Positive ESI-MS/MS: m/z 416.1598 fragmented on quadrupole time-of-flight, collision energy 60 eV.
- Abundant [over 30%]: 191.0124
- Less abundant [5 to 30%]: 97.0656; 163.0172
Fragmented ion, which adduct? [M+H]+
What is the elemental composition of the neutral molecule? C19H21F4N3O3
Elemental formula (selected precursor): C19H22F4N3O3+
Contained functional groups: amide, benzene ring, trifluoromethyl, aryl fluoride
Inferred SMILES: CC(C)c1noc(C(NC(=O)c2cc(C(F)(F)F)ccc2F)C2CCOCC2)n1
